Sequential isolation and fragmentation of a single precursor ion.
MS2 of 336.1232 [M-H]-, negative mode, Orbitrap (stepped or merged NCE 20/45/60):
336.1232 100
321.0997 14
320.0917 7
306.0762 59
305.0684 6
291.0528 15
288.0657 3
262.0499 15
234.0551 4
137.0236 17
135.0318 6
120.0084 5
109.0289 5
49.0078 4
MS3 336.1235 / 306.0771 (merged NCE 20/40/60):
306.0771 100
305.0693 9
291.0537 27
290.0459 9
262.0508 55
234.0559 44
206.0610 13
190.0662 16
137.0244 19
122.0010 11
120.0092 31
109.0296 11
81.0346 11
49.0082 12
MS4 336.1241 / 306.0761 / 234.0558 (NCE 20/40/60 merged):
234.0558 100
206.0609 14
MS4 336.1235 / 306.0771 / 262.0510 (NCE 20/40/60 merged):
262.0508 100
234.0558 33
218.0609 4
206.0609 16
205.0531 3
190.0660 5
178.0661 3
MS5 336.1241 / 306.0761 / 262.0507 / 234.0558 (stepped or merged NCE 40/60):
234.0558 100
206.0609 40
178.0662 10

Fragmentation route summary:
C20H18NO4-, minus C2H6 gives C18H12NO4-, minus C2H4O gives C16H8NO3-, minus CO gives C15H8NO2-
1. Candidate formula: C20H19NO4
2. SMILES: COc1cc(C(=O)Nc2ccc3ccccc3c2)cc(OC)c1OC
